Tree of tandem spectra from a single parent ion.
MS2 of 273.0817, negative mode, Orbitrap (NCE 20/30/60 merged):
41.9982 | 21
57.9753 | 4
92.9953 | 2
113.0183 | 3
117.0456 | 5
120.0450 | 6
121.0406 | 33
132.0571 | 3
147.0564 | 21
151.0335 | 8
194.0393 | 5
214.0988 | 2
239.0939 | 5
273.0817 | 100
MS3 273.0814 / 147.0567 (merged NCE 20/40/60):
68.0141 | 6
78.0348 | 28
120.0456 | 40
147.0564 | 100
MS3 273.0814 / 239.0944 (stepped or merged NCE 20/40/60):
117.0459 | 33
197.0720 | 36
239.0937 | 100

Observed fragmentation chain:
C13H13N4OS-, minus C5H6N2S gives C8H7N2O-
C13H13N4OS-, minus H2S gives C13H11N4O-
1. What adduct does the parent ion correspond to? [M-H]-
2. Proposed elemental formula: C13H14N4OS
3. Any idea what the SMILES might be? Nc1nc2c(s1)CC(NC(=O)c1ccncc1)CC2
